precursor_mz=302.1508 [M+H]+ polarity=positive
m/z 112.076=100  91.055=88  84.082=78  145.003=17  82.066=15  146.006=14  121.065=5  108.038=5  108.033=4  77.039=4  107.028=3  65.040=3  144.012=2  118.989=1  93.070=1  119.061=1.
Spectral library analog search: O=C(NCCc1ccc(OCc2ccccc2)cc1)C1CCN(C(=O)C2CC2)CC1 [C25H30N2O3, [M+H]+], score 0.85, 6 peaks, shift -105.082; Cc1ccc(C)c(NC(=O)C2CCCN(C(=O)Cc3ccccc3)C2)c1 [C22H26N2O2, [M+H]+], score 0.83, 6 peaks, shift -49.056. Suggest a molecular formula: C16H19N3O3. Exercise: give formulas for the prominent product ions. 145.003 C7HN2O2+, 112.076 C6H10NO+, 91.055 C7H7+, 84.082 C5H10N+, 82.066 C5H8N+. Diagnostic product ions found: 91.055 = benzyl/tropylium, 84.082 = tetrahydropyridinium (piperidine type), 77.039 = phenyl. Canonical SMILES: o1nc(Cc2ccccc2OC)nc1C1CCCC(=O)N1C. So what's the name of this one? 6-{3-[(2-methoxyphenyl)methyl]-1,2,4-oxadiazol-5-yl}-1-methylpiperidin-2-one. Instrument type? Bruker timsTOF Pro 2. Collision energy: 60 eV. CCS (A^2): 170.1.
